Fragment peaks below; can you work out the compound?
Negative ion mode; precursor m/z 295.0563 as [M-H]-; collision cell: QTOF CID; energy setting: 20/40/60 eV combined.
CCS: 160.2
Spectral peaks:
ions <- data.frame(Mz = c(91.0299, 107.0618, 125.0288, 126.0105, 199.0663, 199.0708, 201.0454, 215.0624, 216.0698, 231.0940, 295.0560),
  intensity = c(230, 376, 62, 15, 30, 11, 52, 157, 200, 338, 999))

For [M-H]- the neutral molecule weighs 295.0563 + 1.0073 = 296.0636.
Mass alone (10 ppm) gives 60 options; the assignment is C13H13FN2O3S, error +1.6 ppm, RDBE 8.
MS2 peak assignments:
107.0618 C6H7N2-, loss of C7H5FO3S
91.0299 C5H3N2-, loss of C8H9FO3S
Observed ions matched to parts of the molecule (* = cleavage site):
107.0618 *Nc1cccc(C)n1
91.0299 *Nc1cccc(*)n1
With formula C13H13FN2O3S, the structure that explains the spectrum is Fc1ccc(OC)c(S(=O)(=O)Nc2cccc(C)n2)c1.
